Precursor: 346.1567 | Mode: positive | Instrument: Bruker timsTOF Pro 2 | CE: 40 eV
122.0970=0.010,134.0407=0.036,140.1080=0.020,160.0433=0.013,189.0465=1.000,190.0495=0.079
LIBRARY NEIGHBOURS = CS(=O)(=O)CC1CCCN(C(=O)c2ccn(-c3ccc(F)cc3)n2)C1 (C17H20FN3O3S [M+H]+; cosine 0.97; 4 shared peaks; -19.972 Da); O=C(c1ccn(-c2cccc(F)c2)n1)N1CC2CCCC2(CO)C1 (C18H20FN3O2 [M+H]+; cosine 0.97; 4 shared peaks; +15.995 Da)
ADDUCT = [M+H]+
NEUTRAL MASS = 345.1489
FORMULA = C18H20FN3O3
FRAGMENTS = 189.0465 C10H6FN2O+
GROUPS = carboxylic acid, amide, benzene ring, piperidine, pyrazole, aryl fluoride
SMILES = O=C(O)CCC1CCCCN1C(=O)c1ccn(-c2cccc(F)c2)n1
